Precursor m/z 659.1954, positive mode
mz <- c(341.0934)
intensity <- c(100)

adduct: [2M+Na]+
neutral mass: 318.1038
formula: C16H18N2O3S
precursor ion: C32H36N4NaO6S2+
instrument: Bruker timsTOF Pro 2
collision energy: 40 eV
ccs: 290.5
